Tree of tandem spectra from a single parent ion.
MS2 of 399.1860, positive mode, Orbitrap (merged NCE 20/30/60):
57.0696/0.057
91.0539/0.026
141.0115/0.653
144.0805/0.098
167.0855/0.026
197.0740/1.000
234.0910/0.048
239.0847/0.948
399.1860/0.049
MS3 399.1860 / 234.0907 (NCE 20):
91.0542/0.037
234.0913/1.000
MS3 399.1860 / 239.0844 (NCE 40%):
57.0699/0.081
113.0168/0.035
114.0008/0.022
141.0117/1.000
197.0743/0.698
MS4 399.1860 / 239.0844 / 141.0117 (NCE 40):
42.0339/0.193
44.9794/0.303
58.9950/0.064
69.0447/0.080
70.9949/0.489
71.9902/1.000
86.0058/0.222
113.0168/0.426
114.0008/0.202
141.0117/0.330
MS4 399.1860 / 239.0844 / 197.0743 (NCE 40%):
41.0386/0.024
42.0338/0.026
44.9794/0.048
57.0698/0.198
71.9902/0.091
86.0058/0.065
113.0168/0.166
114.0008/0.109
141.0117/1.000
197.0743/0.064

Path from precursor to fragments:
C21H27N4O2S+, minus C10H12N2 gives C11H15N2O2S+, minus C6H10O gives C5H5N2OS+
C21H27N4O2S+, minus C10H12N2 gives C11H15N2O2S+, minus C2H2O gives C9H13N2OS+
- Anyone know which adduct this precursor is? [M+H]+
- Determine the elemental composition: C21H26N4O2S
- Likely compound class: Organoheterocyclic compounds > Indoles and derivatives > Indoles
- 2D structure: CC(=O)N(CC(C)C)c1nc(C)c(C(=O)NCCc2c[nH]c3ccccc23)s1
